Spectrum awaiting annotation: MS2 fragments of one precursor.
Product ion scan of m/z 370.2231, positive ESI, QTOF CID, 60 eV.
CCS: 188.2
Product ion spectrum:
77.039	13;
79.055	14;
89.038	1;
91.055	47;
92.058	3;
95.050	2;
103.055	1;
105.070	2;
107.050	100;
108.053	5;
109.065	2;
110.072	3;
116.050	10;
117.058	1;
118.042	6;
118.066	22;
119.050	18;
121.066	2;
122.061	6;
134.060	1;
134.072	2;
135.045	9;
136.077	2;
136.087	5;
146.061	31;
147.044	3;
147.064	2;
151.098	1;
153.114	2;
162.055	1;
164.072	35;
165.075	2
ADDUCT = [M+H]+
FORMULA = C20H27N5O2
SMILES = Cc1nc2n(n1)CC(NCc1ccccc1OCC(=O)NCC1CC1)CC2
